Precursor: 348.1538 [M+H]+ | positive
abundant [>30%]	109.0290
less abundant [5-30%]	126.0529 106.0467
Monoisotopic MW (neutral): 347.1457. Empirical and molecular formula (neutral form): C15H20F3N3O3. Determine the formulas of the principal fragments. 126.0529 C4H7F3N+; 109.0290 C6H5O2+; 106.0467 C4H6F2N+. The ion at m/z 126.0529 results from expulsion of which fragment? C11H14N2O3. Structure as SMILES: Cc1occc1C(=O)NCC(=O)N1CCN(CC(F)(F)F)C(C)C1. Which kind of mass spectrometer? Bruker timsTOF Pro 2. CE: 60 eV. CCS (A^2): 178.0.
